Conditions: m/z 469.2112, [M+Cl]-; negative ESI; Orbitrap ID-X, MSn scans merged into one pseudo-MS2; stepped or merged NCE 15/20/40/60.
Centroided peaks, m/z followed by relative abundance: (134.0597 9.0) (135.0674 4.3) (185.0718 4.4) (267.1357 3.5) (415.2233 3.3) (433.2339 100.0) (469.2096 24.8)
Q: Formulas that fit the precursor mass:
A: C22H40FO3PS (-0.4 ppm), C19H38F3O5P (+2.1 ppm), C24H30N6O2 (-2.8 ppm), C16H32ClFN10O (-3.5 ppm); 50 CHNOPSFCl formulas within 5 ppm
Q: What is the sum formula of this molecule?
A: C24H30N6O2
Q: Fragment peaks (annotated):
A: 433.2339 C24H29N6O2-, 415.2233 C24H27N6O-, 267.1357 C14H15N6-
Q: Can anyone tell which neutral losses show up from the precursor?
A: ClH (hydrogen chloride) to 433.2339
Q: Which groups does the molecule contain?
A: amide; alcohol; aniline nitrogen; benzene ring; piperidine; pyrazole; pyrimidine
Q: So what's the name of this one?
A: CDK12-IN-E9
Q: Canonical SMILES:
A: C=CC(=O)Nc1cccc(Nc2cc(N3CCCCC3CCO)nc3c(CC)cnn23)c1
